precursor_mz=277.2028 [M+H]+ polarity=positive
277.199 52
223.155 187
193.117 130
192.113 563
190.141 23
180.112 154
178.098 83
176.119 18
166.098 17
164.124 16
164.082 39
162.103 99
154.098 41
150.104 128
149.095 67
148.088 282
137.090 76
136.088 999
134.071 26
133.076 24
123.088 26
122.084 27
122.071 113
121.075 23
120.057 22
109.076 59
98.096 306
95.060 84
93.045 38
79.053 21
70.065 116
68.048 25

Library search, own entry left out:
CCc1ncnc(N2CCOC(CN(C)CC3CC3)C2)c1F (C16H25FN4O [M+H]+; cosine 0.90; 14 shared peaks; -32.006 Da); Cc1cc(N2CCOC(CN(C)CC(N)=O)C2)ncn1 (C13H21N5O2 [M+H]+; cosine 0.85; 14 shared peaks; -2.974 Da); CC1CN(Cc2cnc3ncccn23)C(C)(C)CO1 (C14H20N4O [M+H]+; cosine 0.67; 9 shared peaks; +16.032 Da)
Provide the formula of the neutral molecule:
C15H24N4O
Give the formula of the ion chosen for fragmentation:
C15H25N4O+
Label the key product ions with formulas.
223.155 C11H19N4O+; 192.113 C10H14N3O+; 148.088 C8H10N3+; 136.088 C7H10N3+; 98.096 C6H12N+
Notes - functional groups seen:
tertiary amine, morpholine, pyrimidine
Candidate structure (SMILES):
Cc1cc(N2CCOC(CN(C)CC3CC3)C2)ncn1
Record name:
(cyclopropylmethyl)(methyl){[4-(6-methylpyrimidin-4-yl)morpholin-2-yl]methyl}amine
Instrument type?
Bruker timsTOF Pro 2
CE:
40 eV
Collision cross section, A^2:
161.4
